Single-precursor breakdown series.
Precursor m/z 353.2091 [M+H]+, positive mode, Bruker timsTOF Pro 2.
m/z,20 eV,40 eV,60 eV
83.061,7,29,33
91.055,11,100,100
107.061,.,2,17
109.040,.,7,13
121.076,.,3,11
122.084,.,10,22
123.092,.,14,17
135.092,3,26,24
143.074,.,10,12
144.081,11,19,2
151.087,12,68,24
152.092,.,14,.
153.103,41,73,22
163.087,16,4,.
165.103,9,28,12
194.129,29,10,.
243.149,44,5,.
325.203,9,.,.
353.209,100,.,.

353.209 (C19H25N6O+) rules the low-energy spectrum, and 91.055 (C7H7+) rules the high-energy one.
Q: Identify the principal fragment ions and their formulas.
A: 194.129 C10H16N3O+; 165.103 C9H13N2O+; 163.087 C9H11N2O+; 153.103 C8H13N2O+; 151.087 C8H11N2O+; 135.092 C8H11N2+; 123.092 C7H11N2+; 122.084 C7H10N2+
Q: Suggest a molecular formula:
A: C19H24N6O
Q: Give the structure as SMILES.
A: Cn1ccnc1C1OCCC1CNCc1cnnn1Cc1ccccc1
Q: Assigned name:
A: [(1-benzyl-1H-1,2,3-triazol-5-yl)methyl]({[(2R,3S)-2-(1-methyl-1H-imidazol-2-yl)oxolan-3-yl]methyl})amine
